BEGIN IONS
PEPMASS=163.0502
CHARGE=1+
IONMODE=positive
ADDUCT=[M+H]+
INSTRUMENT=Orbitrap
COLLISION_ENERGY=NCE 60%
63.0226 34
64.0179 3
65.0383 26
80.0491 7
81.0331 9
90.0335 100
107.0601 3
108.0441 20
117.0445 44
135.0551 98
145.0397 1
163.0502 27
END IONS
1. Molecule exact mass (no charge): 162.0429
2. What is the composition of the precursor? C8H7N2O2+
3. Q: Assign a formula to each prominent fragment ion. 135.0551 C7H7N2O+, 117.0445 C7H5N2+
4. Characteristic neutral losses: CO (carbon monoxide) to 135.0551, CH2O2 (formic acid (or H2O + CO)) to 117.0445
5. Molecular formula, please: C8H6N2O2
6. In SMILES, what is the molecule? O=C(O)c1cccn2ccnc12
